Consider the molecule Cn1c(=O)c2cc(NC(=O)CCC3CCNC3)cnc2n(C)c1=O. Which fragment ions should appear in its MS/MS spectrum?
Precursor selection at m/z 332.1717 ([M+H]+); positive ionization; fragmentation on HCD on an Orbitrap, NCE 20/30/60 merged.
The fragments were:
67.0414 = 37 C4H5N+; 80.0493 = 46 C5H6N+; 82.0649 = 999 C5H8N+; 110.0599 = 22 C6H8NO+; 126.0912 = 751 C7H12NO+; 145.0646 = 29; 148.0504 = 29 C7H6N3O+; 173.0599 = 113; 205.0721 = 40 C9H9N4O2+; 207.0878 = 25 C9H11N4O2+; 332.1720 = 481 C16H22N5O3+
